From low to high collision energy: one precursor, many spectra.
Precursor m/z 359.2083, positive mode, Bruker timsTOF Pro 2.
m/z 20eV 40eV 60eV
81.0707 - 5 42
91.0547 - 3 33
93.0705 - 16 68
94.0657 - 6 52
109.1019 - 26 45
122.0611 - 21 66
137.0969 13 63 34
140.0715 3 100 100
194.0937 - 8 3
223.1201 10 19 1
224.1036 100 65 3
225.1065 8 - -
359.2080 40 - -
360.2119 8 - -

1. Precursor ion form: [M+H]+
2. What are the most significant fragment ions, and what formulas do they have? 223.1201 C10H15N4O2+, 137.0969 C9H13O+, 122.0611 C7H8NO+, 109.1019 C8H13+, 94.0657 C6H8N+, 93.0705 C7H9+, 91.0547 C7H7+, 81.0707 C6H9+
3. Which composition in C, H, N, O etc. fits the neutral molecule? C19H26N4O3
4. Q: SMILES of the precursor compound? Cc1noc(C2CC(=O)N(C3CN(C(=O)C=C4CCC(C)CC4)C3)C2)n1
